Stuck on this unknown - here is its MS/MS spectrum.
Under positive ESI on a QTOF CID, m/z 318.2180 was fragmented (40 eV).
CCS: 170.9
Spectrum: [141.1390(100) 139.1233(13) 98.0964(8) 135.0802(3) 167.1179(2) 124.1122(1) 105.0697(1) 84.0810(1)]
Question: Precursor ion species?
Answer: [M+H]+
Question: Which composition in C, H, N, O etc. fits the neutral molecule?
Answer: C18H27N3O2
Question: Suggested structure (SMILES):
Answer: COc1ccccc1CCNC(=O)N1CCN2CCCCC2C1
